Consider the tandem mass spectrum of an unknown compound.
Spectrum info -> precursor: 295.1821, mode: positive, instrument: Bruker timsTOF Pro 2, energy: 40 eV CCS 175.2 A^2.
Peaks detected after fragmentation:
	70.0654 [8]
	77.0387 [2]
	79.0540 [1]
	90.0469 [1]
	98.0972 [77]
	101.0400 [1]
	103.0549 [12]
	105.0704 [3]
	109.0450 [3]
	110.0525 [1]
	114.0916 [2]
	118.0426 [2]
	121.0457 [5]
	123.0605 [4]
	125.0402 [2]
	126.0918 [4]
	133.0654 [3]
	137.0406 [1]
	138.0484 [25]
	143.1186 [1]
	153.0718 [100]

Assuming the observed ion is [M+H]+, M is 295.1821 - 1.0073 = 294.1748 Da.
Mass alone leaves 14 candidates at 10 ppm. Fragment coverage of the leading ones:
C16H23FN2O2 +1.6 ppm, 100%
C11H24ClFN6 +4.5 ppm, 87%
C19H22N2O +5.5 ppm, 95%
C16H26N2OS -6.0 ppm, 47%
C9H20F2N8O +6.8 ppm, 48%
Since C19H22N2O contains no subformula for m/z 121.0457, and C16H23FN2O2 yields C8H6F+, the latter is preferred.
The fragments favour C16H23FN2O2 (+1.6 ppm; RDBE 6).
Main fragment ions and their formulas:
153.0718 C9H10FO+, loss of C7H14N2O
138.0484 C8H7FO+, loss of C8H17N2O
126.0918 C7H12NO+, loss of C9H12FNO
123.0605 C8H8F+, loss of C8H16N2O2
121.0457 C8H6F+, loss of C8H18N2O2
105.0704 C8H9+, loss of C8H15FN2O2
98.0972 C6H12N+, loss of C10H12FNO2
70.0654 C4H8N+, loss of C12H16FNO2
Spectrum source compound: C1CCC(C)(C(=O)NC(C)c2ccc(F)c(OC)c2)CN1, C16H23FN2O2.
